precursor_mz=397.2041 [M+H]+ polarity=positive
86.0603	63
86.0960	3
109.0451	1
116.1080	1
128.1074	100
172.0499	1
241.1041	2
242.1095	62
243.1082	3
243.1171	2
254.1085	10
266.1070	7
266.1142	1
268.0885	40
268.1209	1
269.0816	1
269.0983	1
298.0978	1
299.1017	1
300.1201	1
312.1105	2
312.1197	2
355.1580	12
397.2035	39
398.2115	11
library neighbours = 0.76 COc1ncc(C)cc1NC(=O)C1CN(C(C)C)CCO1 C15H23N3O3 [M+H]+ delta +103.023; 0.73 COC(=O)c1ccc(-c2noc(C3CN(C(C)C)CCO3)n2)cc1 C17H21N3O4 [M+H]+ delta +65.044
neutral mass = 396.1962
candidate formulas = C22H25FN4O2 (+1.7 ppm), C17H26ClFN8 (+3.8 ppm), C18H21FN10 (+8.5 ppm); 79 CHNOPSFCl formulas within 10 ppm
formula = C22H25FN4O2
smiles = CC(C)N1CCOC(C(=O)Nc2ccc3[nH]c(Cc4ccccc4F)nc3c2)C1
name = N-{2-[(2-fluorophenyl)methyl]-1H-1,3-benzodiazol-5-yl}-4-(propan-2-yl)morpholine-2-carboxamide
instrument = Bruker timsTOF Pro 2
collision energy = 40 eV
ccs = 211.0
